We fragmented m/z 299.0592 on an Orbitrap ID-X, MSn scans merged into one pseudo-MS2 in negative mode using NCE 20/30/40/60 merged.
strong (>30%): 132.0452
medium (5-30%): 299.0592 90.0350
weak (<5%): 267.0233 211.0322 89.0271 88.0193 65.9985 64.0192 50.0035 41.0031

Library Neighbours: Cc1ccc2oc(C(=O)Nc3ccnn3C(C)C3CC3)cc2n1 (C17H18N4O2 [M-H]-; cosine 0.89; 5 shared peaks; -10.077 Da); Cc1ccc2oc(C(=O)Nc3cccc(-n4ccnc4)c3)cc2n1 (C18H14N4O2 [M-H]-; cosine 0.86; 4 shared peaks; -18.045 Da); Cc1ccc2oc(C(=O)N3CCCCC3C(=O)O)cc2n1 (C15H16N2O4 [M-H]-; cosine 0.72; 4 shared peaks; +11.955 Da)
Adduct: [M-H]-
Formula: C16H13ClN2O2
Smiles: c12cc(C(=O)Nc3cccc(Cl)c3C)oc1ccc(C)n2
